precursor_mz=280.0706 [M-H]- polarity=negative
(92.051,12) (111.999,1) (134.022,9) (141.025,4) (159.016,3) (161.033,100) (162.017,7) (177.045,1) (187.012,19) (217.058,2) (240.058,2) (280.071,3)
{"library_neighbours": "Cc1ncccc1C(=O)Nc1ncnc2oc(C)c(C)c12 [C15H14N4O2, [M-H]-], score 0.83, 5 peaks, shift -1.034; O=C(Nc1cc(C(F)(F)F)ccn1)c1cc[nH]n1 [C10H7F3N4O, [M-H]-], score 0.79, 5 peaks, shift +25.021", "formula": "C13H10F3N3O", "fragments": "187.012 C7H2F3N2O-, 161.033 C6H4F3N2-, 141.025 C6H3F2N2-", "name": "2-methyl-N-[4-(trifluoromethyl)pyridin-2-yl]pyridine-3-carboxamide", "smiles": "Cc1ncccc1C(=O)Nc1cc(C(F)(F)F)ccn1", "instrument": "Bruker timsTOF Pro 2", "collision_energy": "40 eV", "ccs": "158.6"}
